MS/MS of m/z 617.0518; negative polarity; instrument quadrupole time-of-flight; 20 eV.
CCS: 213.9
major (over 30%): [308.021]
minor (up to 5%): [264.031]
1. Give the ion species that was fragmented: [2M-H]-
2. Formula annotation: C11H10F3NO4S
3. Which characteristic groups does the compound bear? carboxylic acid, sulfonamide, benzene ring, pyrrolidine, aryl fluoride
4. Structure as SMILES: O=C(O)C1CCN(S(=O)(=O)c2ccc(F)c(F)c2F)C1
